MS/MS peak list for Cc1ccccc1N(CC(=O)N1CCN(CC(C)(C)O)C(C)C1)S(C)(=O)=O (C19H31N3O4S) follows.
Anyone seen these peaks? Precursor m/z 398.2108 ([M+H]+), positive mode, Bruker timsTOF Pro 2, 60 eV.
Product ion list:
mz = [91.055, 98.084, 98.097, 111.092, 113.108, 118.066, 119.073, 120.081]
intensity = [8, 7, 7, 15, 23, 37, 13, 100]
ann = ["C7H7+", "C5H10N2+", "C6H12N+", "C6H11N2+", "C6H13N2+", "C8H8N+", "C8H9N+", "C8H10N+"]
